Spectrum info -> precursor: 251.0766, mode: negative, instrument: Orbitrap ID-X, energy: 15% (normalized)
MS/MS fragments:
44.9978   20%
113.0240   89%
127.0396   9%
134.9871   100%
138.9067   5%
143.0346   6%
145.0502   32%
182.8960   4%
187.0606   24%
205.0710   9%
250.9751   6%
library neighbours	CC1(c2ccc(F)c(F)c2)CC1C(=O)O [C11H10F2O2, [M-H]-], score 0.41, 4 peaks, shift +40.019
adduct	[M+HCOO]-
formula	C8H14O6
fragments	205.0710 C8H13O6-; 187.0606 C8H11O5-; 145.0502 C6H9O4-; 143.0346 C6H7O4-; 127.0396 C6H7O3-; 113.0240 C5H5O3-; 44.9978 CHO2-
